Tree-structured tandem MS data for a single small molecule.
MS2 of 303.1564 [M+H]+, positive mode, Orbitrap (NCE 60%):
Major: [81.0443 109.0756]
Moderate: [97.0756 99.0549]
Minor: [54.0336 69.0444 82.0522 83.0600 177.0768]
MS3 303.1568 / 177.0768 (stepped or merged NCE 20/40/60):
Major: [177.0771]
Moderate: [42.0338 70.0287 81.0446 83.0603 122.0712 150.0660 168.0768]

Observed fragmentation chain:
C14H19N6O2+, minus C6H10N2O gives C8H9N4O+
{"formula": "C14H18N6O2", "smiles": "CCn1nccc1CN(CCO)c1ncnc2onc(C)c12"}
